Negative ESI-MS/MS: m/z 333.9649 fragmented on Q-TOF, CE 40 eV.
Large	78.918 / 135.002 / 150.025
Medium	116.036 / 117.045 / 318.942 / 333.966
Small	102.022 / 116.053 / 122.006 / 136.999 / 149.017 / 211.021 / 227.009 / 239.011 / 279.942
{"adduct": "[M-H]-", "formula": "C13H10BrN3OS", "smiles": "CCc1cc(C#N)c(NC(=O)c2ccc(Br)cn2)s1"}
